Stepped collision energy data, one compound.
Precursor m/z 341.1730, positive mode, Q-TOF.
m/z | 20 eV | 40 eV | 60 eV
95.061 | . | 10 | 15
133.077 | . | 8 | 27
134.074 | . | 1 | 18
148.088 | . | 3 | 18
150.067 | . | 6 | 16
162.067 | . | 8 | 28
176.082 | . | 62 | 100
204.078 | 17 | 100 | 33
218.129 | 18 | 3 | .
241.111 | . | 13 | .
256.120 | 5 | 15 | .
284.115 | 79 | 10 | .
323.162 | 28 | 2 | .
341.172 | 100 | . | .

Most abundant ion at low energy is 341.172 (C17H21N6O2+); at high energy it is 176.082 (C9H10N3O+).
- Adduct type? [M+H]+
- Major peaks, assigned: 323.162 C17H19N6O+; 284.115 C14H14N5O2+; 256.120 C13H14N5O+; 241.111 C13H13N4O+; 218.129 C12H16N3O+; 204.078 C10H10N3O2+; 176.082 C9H10N3O+; 162.067 C8H8N3O+
- Assigned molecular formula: C17H20N6O2
- Best-matching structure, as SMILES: N1(C2CC2)C(=O)CCC(NC(=O)c2ccncn2)C1c1nccn1C
